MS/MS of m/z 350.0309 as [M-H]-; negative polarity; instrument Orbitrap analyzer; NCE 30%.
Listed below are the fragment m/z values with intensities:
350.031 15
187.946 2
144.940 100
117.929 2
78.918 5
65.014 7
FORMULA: C15H15BrFN3O
SMILES: O=C(c1[nH]ncc1Br)N1CCCC1Cc1cccc(F)c1
